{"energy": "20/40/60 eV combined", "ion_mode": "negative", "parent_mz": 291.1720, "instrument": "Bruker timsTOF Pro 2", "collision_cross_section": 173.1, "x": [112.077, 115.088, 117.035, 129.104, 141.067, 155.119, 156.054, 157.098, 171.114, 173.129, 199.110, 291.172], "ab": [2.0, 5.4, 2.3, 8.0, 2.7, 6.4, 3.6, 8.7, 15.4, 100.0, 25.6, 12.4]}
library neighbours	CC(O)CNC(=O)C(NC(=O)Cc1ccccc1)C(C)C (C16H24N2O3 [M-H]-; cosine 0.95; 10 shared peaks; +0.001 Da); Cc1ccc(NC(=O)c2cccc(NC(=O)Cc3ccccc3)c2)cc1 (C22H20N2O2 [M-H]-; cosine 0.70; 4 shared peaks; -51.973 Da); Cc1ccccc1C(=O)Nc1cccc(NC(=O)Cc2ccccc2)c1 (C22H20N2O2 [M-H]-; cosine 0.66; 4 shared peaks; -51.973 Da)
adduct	[M-H]-
neutral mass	292.1787
formula	C16H24N2O3
neutral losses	C7H8 (toluene) to 199.110
smiles	CCCC(NC(=O)Cc1ccccc1)C(=O)NCC(C)O
name	N-[(2S)-2-hydroxypropyl]-2-(2-phenylacetamido)pentanamide
